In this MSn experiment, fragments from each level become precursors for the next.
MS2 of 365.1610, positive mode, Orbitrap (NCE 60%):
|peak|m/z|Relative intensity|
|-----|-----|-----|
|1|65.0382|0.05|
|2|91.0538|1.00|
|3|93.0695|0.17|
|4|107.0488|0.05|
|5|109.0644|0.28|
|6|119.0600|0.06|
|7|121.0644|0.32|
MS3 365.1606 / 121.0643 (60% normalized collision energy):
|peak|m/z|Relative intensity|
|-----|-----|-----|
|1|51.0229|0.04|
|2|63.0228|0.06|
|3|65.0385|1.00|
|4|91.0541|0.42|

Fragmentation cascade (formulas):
C20H21N4O3+, minus C12H12N4O2 gives C8H9O+
{"adduct": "[M+H]+", "formula": "C20H20N4O3", "smiles": "COc1ccccc1Cn1cnc2cc(C(=O)N3CCNC(=O)C3)ccc21"}
